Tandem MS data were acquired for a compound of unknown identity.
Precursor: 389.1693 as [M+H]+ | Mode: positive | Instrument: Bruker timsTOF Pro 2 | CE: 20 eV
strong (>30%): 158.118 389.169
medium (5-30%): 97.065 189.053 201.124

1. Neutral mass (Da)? 388.1610
2. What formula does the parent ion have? C18H24F3N2O4+
3. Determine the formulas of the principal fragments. 201.124 C9H17N2O3+, 189.053 C9H8F3O+, 158.118 C8H16NO2+, 97.065 C6H9O+
4. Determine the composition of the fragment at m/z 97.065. C6H9O+
5. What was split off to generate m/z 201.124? C9H7F3O
6. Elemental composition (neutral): C18H23F3N2O4
7. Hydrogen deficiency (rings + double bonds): 7
8. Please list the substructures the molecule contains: urea, benzene ring, morpholine, trifluoromethyl
9. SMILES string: CC(NC(=O)N1CCOC2(CCOCC2)C1)c1ccc(OC(F)(F)F)cc1
10. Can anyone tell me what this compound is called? N-[(1S)-1-[4-(trifluoromethoxy)phenyl]ethyl]-1,9-dioxa-4-azaspiro[5.5]undecane-4-carboxamide
